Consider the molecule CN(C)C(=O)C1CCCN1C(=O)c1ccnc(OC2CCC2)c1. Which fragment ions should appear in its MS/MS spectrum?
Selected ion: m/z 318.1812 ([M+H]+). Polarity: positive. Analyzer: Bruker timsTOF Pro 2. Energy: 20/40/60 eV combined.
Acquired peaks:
**MAJOR** 122.0246 [C6H4NO2+]; 191.0823 [C10H11N2O2+]; 219.0770 [C11H11N2O3+]
**MODERATE** 94.0295 [C5H4NO+]; 245.1295 [C14H17N2O2+]; 264.1346 [C13H18N3O3+]; 318.1818 [C17H24N3O3+]
**MINOR** 176.0710 [C10H10NO2+]
